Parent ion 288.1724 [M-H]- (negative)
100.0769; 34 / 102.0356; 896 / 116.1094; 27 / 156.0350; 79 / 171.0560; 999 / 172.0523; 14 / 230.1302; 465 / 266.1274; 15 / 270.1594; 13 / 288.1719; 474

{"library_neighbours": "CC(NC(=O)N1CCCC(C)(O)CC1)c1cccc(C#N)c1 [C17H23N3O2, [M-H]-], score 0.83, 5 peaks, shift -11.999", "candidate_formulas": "C9H23N9S (-0.1 ppm), C16H23N3O2 (+2.2 ppm), C13H27N3O2S (-9.4 ppm); 9 CHNOPSFCl formulas within 10 ppm", "formula": "C16H23N3O2", "fragments": "230.1302 C13H16N3O-, 171.0560 C10H7N2O-, 156.0350 C9H4N2O-, 102.0356 C7H4N-, 100.0769 C5H10NO-", "smiles": "C(N(CC)C(=O)NC(C)c1cccc(C#N)c1)C(C)(C)O", "instrument": "Bruker timsTOF Pro 2", "collision_energy": "stepped 20/40/60 eV", "ccs": "173.0"}
